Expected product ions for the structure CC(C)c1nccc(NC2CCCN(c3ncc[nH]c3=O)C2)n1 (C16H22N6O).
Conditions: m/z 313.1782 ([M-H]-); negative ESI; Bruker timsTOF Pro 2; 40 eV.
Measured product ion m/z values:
abundant, 30-100%: 136.088 [C7H10N3-] 109.028 110.036 [C4H4N3O-] | less abundant, 5-30%: 313.178 [C16H21N6O-] 176.083 [C9H10N3O-] 83.025 81.034 | low abundance, 0-5%: 311.164 82.017 164.081 [C8H10N3O-]
